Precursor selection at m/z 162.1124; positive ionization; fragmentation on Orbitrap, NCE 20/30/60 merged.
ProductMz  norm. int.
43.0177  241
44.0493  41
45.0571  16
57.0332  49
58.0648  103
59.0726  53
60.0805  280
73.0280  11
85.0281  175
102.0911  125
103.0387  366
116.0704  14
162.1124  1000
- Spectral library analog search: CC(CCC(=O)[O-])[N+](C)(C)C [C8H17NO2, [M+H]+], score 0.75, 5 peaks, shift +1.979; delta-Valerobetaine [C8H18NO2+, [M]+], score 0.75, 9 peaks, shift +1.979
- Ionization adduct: [M]+
- Identify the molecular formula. C7H16NO3+
- Identify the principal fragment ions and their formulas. 103.0387 C4H7O3+, 60.0805 C3H10N+, 43.0177 C2H3O+
- From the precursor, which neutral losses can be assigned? C3H9N (trimethylamine) to 103.0387
- Ontology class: Organonitrogen compounds / Quaternary ammonium salts
- What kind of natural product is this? Fatty acids / Fatty esters / Fatty acyl carnitines
- Which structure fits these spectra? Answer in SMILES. C[N+](C)(C)CC(O)CC(=O)O
- Chemical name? L-carnitine
- Known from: Homo sapiens, Caenorhabditis elegans
